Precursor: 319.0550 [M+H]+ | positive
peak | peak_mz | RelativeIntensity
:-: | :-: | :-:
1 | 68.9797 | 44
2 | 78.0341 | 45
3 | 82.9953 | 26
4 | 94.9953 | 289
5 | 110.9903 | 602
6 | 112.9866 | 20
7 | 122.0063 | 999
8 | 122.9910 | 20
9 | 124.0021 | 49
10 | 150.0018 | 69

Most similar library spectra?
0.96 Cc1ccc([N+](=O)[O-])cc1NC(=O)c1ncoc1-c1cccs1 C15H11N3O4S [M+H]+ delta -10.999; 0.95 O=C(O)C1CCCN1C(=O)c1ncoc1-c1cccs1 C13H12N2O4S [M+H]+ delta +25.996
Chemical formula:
C15H11FN2O3S
Top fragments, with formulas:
122.0063 C6H4NS+
Q: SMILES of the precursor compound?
COc1cc(F)ccc1NC(=O)c1ncoc1-c1cccs1
Instrument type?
Bruker timsTOF Pro 2
Which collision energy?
60 eV
CCS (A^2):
166.0
